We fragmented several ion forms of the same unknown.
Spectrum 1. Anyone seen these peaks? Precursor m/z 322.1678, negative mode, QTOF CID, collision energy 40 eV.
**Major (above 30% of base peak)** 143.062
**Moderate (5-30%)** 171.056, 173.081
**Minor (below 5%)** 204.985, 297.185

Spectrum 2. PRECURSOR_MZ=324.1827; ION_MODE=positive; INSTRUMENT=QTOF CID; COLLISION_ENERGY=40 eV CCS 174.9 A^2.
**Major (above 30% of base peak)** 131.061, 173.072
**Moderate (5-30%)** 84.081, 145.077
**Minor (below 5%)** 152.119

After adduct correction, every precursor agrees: 323.1751 from 322.1678 as [M-H]-, 323.1754 from 324.1827 as [M+H]+.
Which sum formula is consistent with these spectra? C18H21N5O. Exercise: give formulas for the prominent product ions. from the [M-H]- precursor, 171.056 C10H7N2O-, 143.062 C9H7N2-. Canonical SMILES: O=C(CCc1nc2ccccc2[nH]1)N1CCCC(n2cccn2)C1. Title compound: 3-(1H-1,3-benzodiazol-2-yl)-1-[3-(1H-pyrazol-1-yl)piperidin-1-yl]propan-1-one.
